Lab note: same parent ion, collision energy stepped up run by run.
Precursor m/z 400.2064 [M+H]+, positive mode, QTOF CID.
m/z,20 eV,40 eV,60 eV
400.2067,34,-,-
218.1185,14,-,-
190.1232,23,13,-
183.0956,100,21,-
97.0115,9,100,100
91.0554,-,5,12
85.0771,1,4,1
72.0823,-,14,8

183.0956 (C9H15N2S+) is most intense at low collision energy but is overtaken by 97.0115 (C5H5S+) at high collision energy.
1. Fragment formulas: 218.1185 C13H16NO2+, 190.1232 C12H16NO+, 183.0956 C9H15N2S+, 97.0115 C5H5S+, 91.0554 C7H7+, 72.0823 C4H10N+
2. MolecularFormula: C22H29N3O2S
3. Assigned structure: CC(C)C(NC(=O)Cc1ccccc1)C(=O)N1CCN(Cc2cccs2)CC1
